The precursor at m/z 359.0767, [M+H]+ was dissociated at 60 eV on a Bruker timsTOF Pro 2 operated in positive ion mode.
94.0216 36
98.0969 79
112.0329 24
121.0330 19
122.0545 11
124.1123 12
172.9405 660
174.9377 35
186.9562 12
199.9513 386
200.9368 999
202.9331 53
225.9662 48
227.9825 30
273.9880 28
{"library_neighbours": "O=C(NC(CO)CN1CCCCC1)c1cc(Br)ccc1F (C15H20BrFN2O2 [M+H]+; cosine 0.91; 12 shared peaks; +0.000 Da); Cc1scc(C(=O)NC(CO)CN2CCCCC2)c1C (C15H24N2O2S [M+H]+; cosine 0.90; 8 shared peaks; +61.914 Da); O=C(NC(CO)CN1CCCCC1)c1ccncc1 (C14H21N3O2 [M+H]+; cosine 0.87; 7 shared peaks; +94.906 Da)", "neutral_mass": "358.0692", "formula": "C15H20BrFN2O2", "fragments": "199.9513 C7H4BrFN+, 172.9405 C6H3BrF+, 98.0969 C6H12N+", "rdbe": "6", "smiles": "O=C(NC(CO)CN1CCCCC1)c1cc(F)cc(Br)c1"}
